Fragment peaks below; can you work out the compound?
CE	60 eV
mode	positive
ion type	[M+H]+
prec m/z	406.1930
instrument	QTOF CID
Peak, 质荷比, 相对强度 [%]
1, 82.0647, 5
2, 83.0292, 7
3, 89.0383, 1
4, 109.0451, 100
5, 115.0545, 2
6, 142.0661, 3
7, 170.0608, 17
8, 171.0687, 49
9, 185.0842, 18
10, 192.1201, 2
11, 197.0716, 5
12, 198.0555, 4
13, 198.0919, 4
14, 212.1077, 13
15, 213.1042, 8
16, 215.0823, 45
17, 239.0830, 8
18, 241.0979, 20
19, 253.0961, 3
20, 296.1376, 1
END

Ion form [M+H]+; neutral M computed as 406.1930 - 1.0073 = 405.1857.
Elemental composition C24H24FN3O2 (+1.2 ppm, RDBE 14), picked from 106 formulas within 10 ppm.
Fragment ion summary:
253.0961 C15H13N2O2+, loss of C9H12FN
241.0979 C14H13N2O2+, loss of C10H12FN
239.0830 C14H11N2O2+, loss of C10H14FN
215.0823 C12H11N2O2+, loss of C12H14FN
198.0919 C13H12NO+, loss of C11H13FN2O
198.0555 C12H8NO2+, loss of C12H17FN2
109.0451 C7H6F+, loss of C17H19N3O2; fluorobenzyl
82.0647 C5H8N+, loss of C19H17FN2O2
Bond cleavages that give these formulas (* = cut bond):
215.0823 *NC(=O)c1cccc(Oc2ccncc2)c1
198.0555 *C(=O)c1cccc(Oc2ccncc2)c1
109.0451 *Cc1ccccc1F
82.0647 *C1CCN(*)CC1
The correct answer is N-{1-[(2-fluorophenyl)methyl]piperidin-4-yl}-3-(pyridin-4-yloxy)benzamide, C24H24FN3O2, SMILES O=C(NC1CCN(Cc2ccccc2F)CC1)c1cccc(Oc2ccncc2)c1.
